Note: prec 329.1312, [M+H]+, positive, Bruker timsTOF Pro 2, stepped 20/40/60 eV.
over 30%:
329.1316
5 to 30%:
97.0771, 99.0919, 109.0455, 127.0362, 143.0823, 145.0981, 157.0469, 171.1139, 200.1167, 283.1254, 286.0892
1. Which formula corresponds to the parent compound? C15H18F2N2O4
2. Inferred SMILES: CC(Oc1cccc(F)c1F)C(=O)N1CCN(CC(=O)O)CC1
3. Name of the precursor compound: 2-{4-[2-(2,3-difluorophenoxy)propanoyl]piperazin-1-yl}acetic acid
